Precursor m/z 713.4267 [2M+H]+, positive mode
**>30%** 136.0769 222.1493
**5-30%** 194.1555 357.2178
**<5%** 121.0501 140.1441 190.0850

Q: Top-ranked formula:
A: C21H28N2O3
Q: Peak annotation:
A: 357.2178 C21H29N2O3+; 222.1493 C13H20NO2+; 194.1555 C12H20NO+; 140.1441 C9H18N+; 136.0769 C8H10NO+
Q: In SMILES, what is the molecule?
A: COc1ccccc1N1CC(C(=O)N2CCCC3CCCCC32)CC1=O
Q: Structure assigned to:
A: 4-(decahydroquinoline-1-carbonyl)-1-(2-methoxyphenyl)pyrrolidin-2-one
Q: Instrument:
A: Bruker timsTOF Pro 2
Q: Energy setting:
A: 60 eV
Q: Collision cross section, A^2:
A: 272.1
